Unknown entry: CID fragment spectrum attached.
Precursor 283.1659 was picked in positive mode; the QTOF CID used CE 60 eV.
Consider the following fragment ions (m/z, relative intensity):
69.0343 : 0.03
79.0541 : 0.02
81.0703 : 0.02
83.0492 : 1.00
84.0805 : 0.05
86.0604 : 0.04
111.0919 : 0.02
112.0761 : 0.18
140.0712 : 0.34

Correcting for [M+H]+, the parent compound comes out at 283.1659 - 1.0073 = 282.1586 Da.
Formula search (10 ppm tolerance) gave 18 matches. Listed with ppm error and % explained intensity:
C14H22N2O4 +2.4 ppm, 100%
C15H18N6 -2.4 ppm, 80%
C12H19FN6O -6.4 ppm, 100%
C14H23ClN4 -8.9 ppm, 80%
Tied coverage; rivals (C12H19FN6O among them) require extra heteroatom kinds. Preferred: C14H22N2O4, +2.4 ppm, RDBE 5.
Breaking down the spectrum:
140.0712 C7H10NO2+, loss of C7H13NO2
112.0761 C6H10NO+, loss of C8H13NO3
86.0604 C4H8NO+, loss of C10H15NO3
84.0805 C5H10N+, loss of C9H13NO4; tetrahydropyridinium (piperidine type)
83.0492 C5H7O+, loss of C9H16N2O3
Observed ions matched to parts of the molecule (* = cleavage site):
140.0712 *CCN1C(=O)CCCC1=O
86.0604 *CCNC(=O)C*
83.0492 *C1CCOCC1
Formula C14H22N2O4 - structure O=C(CC1CCOCC1)NCCN1C(=O)CCCC1=O.
